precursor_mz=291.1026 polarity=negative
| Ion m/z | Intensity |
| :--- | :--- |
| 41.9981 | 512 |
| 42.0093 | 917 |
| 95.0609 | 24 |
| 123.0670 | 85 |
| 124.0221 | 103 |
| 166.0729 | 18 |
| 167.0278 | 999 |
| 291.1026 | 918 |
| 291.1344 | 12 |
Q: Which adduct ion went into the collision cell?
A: [M-H]-
Q: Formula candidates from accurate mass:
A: C12H16N6OS (-2.6 ppm), C12H22ClN2O2P (-3.0 ppm), C16H17FO4 (-4.1 ppm), C7H19F2N4O4P (-4.5 ppm); 19 CHNOPSFCl formulas within 5 ppm
Q: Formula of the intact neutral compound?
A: C12H16N6OS
Q: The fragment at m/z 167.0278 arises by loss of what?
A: C5H8N4
Q: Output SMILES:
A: CC(C)C(NC(=O)c1csc(C2CC2)n1)c1nn[nH]n1
Q: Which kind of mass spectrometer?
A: Orbitrap ID-X
Q: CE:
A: NCE 30
